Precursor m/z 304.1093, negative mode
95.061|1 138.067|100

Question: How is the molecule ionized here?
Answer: [M-H]-
Question: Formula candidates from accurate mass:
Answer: C15H19ClF3N (+2.5 ppm), C15H16FN3O3 (-3.3 ppm), C11H20FN5S2 (+7.1 ppm), C12H20ClN3O4 (+7.7 ppm), C12H23ClF3NS (-8.5 ppm); 39 CHNOPSFCl formulas within 10 ppm
Question: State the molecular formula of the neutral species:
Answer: C15H16FN3O3
Question: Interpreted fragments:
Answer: 138.067 C6H8N3O-
Question: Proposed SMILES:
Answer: CCn1cc(C(=O)NCC(C(=O)O)c2ccc(F)cc2)cn1
Question: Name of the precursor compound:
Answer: 3-[(1-ethyl-1H-pyrazol-4-yl)formamido]-2-(4-fluorophenyl)propanoic acid
Question: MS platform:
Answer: Bruker timsTOF Pro 2
Question: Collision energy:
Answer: 20 eV
Question: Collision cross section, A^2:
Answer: 175.7
